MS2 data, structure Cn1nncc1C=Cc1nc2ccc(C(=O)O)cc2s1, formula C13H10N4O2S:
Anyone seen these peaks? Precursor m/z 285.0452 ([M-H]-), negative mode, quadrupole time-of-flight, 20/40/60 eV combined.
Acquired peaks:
241.0554/100, 198.0277/21, 106.9954/13, 212.0418/3, 92.0318/3, 196.0189/3, 91.0293/2
